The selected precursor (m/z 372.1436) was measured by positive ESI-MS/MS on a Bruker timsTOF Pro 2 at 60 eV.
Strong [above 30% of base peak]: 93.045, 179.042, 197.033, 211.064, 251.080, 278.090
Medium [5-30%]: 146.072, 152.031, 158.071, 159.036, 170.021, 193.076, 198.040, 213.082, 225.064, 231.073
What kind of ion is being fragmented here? [M+H]+. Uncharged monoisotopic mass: 371.1358. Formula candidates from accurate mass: C19H16F3N5 (+1.5 ppm), C21H25NOS2 (-3.9 ppm), C13H18F5N5O2 (-4.7 ppm), C15H23Cl2N7 (-7.7 ppm); 86 CHNOPSFCl formulas within 10 ppm. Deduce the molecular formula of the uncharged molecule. C19H16F3N5. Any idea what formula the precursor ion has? C19H17F3N5+. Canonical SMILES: N#Cc1cc(N2CCC(c3nnc4ccccn34)CC2)ccc1C(F)(F)F.
